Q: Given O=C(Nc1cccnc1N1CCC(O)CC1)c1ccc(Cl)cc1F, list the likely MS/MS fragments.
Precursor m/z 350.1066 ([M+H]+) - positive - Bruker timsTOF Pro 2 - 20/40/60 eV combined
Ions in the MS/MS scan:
major, over 30%	122.072, 176.119, 350.107
moderate, 5 to 30%	93.045, 148.087
Ion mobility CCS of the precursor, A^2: 183.0
